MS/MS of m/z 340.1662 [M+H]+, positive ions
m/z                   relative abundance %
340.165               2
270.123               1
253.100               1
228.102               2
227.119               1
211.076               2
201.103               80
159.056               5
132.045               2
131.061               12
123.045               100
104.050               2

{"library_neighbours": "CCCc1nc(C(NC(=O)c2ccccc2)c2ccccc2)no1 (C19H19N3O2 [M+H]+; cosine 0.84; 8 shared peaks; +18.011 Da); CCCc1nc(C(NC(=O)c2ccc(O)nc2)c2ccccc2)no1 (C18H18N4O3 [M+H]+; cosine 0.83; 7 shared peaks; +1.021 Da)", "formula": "C19H21N3O3", "rdbe": "11", "groups": "amide, benzene ring, furan", "smiles": "CCCc1nc(C(NC(=O)c2cc(C)oc2C)c2ccccc2)no1", "instrument": "Bruker timsTOF Pro 2", "collision_energy": "20 eV", "ccs": "184.3"}
